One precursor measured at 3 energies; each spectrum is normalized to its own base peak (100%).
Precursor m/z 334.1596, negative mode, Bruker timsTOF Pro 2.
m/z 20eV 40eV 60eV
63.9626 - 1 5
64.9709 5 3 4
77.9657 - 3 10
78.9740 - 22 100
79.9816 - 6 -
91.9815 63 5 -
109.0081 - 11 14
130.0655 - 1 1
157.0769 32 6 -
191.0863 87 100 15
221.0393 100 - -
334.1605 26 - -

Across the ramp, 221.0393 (C10H9N2O2S-) is the base peak at the low end and 78.9740 (HNO2S-) at the high end.
{"adduct": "[M-H]-", "formula": "C17H25N3O2S", "smiles": "CN(C1CCCCC1)S(=O)(=O)NCCc1c[nH]c2ccccc12"}
